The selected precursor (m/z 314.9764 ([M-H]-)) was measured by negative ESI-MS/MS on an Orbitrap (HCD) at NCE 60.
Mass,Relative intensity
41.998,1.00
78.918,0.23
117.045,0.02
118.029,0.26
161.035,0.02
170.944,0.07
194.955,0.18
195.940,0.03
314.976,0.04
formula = C14H9BrN2O2
smiles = O=c1[nH]c2ccccc2c(=O)n1-c1ccc(Br)cc1
